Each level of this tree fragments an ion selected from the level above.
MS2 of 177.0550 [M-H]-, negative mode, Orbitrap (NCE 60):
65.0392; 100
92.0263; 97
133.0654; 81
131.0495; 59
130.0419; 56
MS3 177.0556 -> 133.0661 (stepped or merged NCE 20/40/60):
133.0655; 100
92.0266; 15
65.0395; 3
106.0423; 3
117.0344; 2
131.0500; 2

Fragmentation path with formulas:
C10H9O3- -(CO2)-> C9H9O-
FORMULA	C10H10O3
SMILES	O=C(O)C1CC1c1cccc(O)c1
